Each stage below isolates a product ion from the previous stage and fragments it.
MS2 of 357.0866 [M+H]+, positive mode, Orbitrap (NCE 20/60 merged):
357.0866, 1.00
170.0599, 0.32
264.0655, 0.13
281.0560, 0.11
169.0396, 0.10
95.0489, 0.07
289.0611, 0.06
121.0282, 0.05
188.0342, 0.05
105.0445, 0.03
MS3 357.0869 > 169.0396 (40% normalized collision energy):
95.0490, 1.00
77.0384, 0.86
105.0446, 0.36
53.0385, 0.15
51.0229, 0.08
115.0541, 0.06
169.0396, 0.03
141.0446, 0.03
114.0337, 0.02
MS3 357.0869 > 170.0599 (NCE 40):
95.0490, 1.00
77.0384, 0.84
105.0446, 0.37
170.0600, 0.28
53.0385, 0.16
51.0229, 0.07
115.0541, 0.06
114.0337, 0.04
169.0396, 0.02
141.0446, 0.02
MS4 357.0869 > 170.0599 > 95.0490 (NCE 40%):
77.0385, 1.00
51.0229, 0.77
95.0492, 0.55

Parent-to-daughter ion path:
C21H13N2O4+ -(C11H8O3)-> C10H5N2O+
{"formula": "C21H12N2O4", "smiles": "O=c1c2ccccc2oc2nc(-c3ccco3)n(-c3ccccc3)c(=O)c12"}
